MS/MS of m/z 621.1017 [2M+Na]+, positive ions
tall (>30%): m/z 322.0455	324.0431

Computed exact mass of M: 299.0561. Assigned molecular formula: C13H14ClNO5. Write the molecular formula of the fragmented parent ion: C26H28Cl2N2NaO10+. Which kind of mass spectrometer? Bruker timsTOF Pro 2. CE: stepped 20/40/60 eV. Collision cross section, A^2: 235.6.
